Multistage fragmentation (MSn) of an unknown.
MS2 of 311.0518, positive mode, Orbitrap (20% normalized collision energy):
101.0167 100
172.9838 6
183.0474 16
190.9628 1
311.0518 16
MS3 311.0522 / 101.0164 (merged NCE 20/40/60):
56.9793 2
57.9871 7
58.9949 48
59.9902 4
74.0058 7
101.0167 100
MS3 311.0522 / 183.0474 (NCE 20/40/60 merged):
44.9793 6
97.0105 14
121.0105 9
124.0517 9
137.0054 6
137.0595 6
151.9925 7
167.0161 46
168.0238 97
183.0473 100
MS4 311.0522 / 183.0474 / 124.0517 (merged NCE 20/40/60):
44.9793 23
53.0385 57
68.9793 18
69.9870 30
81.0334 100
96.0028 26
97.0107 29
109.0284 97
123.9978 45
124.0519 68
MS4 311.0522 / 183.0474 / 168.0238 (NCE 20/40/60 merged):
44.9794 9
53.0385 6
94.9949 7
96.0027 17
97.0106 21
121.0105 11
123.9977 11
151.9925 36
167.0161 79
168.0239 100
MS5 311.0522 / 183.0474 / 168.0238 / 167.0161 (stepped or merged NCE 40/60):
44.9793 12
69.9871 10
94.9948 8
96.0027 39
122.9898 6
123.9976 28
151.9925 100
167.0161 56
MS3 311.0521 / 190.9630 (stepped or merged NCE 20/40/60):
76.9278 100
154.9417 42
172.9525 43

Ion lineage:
C13H15N2O3S2+, minus C10H10O3S gives C3H5N2S+
C13H15N2O3S2+, minus C4H4N2OS gives C9H11O2S+, minus C2H3S gives C7H8O2+
C13H15N2O3S2+, minus C4H4N2OS gives C9H11O2S+, minus CH3 gives C8H8O2S+, minus H gives C8H7O2S+
- What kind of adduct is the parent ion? [M+H]+
- Candidate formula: C13H14N2O3S2
- Compound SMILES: COc1cccc(SCC(=O)Nc2nccs2)c1OC
- What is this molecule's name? 2-[(2,3-dimethoxyphenyl)sulfanyl]-N-(1,3-thiazol-2-yl)acetamide
